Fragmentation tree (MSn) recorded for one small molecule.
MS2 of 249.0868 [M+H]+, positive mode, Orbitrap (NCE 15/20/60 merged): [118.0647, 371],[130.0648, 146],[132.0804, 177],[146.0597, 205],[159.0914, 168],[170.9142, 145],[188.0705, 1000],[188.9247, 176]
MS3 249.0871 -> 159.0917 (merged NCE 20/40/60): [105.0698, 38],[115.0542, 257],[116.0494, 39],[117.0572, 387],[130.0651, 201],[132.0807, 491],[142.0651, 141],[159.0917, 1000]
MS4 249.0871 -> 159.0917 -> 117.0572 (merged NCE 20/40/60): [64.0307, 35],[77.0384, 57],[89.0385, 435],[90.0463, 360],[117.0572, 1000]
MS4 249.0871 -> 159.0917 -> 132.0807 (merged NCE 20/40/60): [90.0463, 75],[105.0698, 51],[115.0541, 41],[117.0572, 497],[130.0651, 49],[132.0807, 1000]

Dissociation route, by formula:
C12H13N2O4+ -(C2H2O4)-> C10H11N2+ -(C2H4N)-> C8H7N+
C12H13N2O4+ -(C2H2O4)-> C10H11N2+ -(CHN)-> C9H10N+
Which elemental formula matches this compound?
C12H12N2O4
Molecular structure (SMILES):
O=C(O)CCC1(c2ccccc2)NC(=O)NC1=O
